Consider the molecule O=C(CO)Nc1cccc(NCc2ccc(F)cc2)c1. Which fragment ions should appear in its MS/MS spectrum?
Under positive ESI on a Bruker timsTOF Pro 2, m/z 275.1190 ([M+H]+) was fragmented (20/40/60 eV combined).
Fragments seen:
large: 109.0459 [C7H6F+] | medium: 83.0304, 179.0818 [C9H11N2O2+], 275.1207 [C15H16FN2O2+]
Ion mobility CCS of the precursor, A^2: 167.8
